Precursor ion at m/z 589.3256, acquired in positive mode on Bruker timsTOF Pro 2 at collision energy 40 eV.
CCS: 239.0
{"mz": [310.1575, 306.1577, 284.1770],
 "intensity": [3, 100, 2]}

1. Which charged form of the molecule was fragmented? [2M+Na]+
2. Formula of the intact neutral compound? C17H21N3O
3. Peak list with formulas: 306.1577 C17H21N3NaO+
